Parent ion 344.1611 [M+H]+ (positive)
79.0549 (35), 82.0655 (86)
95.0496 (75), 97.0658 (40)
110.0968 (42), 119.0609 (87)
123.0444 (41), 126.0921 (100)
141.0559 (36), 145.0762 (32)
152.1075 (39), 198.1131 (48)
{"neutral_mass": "343.1532", "candidate_formulas": "C15H22FN3O5 (-1.5 ppm), C18H21N3O4 (+1.8 ppm), C17H26ClNO4 (-3.5 ppm), C13H21F4N3O3 (+5.6 ppm), C12H30N3O2PS2 (+6.2 ppm); 50 CHNOPSFCl formulas within 10 ppm", "formula": "C18H21N3O4", "smiles": "C(=O)(O)C12CCOCC1CN(C(=O)C(C)n1cnc3ccccc31)C2", "instrument": "Bruker timsTOF Pro 2", "collision_energy": "60 eV", "ccs": "183.9"}
